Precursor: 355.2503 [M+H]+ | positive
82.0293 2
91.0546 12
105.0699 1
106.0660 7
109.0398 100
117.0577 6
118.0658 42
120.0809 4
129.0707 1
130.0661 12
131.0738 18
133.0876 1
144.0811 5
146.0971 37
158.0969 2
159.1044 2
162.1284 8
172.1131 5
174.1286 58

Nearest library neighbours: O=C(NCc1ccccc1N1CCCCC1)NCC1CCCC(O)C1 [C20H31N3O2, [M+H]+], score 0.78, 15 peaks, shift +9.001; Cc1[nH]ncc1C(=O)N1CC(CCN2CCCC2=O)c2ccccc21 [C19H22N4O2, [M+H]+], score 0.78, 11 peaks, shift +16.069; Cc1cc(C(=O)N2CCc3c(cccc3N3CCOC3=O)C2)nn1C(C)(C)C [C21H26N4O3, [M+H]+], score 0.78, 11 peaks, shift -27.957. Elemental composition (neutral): C21H30N4O. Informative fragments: 91.0546 = benzyl/tropylium. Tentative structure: Cc1c(C(=O)NCc2ccccc2N2CCCCC2)cnn1C(C)(C)C. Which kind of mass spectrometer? Bruker timsTOF Pro 2. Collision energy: 60 eV. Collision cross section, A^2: 192.3.
